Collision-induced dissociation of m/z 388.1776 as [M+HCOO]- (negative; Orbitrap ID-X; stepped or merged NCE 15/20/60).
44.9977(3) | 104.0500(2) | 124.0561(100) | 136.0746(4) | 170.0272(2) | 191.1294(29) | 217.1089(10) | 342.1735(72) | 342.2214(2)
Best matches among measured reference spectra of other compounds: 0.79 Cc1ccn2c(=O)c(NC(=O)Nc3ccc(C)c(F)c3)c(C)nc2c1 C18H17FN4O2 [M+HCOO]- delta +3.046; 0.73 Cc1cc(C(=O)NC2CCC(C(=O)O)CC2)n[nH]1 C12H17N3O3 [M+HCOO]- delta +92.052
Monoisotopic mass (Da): 343.1808
What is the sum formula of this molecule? C18H22FN5O
In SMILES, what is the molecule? Cc1ccc(NC(=O)Nc2c(C)nc(N3CCCC3)nc2C)cc1F
